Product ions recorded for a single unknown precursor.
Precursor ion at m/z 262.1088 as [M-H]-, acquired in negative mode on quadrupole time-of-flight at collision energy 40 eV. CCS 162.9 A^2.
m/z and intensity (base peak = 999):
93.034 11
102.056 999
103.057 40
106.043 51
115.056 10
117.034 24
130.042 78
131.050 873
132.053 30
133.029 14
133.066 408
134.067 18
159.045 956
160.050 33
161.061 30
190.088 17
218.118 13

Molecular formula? C14H17NO4. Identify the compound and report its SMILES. OC(=O)CN(CC)C(=O)C1CCOc2ccccc21.
